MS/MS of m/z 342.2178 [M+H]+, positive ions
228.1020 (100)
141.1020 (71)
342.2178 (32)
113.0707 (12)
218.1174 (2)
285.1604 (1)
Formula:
C20H27N3O2
MS2 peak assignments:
228.1020 C14H14NO2+; 141.1020 C7H13N2O+; 113.0707 C5H9N2O+
Elucidated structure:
CCn1cc(-c2ccc(OC)cc2)cc1C(=O)N1CCCN(C)CC1
What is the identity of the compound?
1-[1-ETHYL-4-(4-METHOXYPHENYL)-1H-PYRROLE-2-CARBONYL]-4-METHYL-1,4-DIAZEPANE
Instrument:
Orbitrap ID-X
Energy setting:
NCE 20
